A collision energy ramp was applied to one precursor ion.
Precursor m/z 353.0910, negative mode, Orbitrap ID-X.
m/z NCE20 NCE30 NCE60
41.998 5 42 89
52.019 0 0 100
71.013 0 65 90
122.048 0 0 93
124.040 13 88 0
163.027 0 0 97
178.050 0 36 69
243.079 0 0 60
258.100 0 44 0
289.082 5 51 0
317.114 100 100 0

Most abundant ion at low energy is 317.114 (C16H17N2O5-); at high energy it is 52.019 (C3H2N-).
{"adduct": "[M+Cl]-", "fragments": "317.114 C16H17N2O5-, 289.082 C14H13N2O5-, 258.100 C14H14N2O3-, 178.050 C9H8NO3-, 52.019 C3H2N-, 41.998 CNO-", "formula": "C16H18N2O5", "smiles": "COc1cc(C(=O)Nc2onc3c2CCC3)cc(OC)c1OC"}
